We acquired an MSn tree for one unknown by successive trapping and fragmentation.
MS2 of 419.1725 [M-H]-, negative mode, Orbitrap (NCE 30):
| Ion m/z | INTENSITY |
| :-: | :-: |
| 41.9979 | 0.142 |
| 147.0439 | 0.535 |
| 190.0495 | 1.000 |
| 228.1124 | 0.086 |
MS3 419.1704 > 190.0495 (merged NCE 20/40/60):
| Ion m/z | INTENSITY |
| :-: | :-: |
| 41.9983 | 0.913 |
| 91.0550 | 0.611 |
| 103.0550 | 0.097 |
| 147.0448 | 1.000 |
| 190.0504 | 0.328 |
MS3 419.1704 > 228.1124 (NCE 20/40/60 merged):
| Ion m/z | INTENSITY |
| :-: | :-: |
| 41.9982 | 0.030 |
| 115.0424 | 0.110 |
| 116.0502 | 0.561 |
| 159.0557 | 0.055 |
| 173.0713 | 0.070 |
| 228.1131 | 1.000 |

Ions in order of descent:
C23H23N4O4- -(C10H9NO3)-> C13H14N3O-
1. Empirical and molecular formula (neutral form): C23H24N4O4
2. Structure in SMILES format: O=C(O)C(Cc1ccccc1)NC(=O)N1CCN(C(=O)c2cc3ccccc3[nH]2)CC1
